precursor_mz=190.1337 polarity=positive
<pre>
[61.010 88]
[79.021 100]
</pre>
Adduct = [M+H-H2O]+
Candidate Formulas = C11H17N3O (-0.8 ppm)
Formula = C11H17N3O
Precursor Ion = C11H16N3+
Instrument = Orbitrap ID-X
Collision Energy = NCE 20/30/60 merged
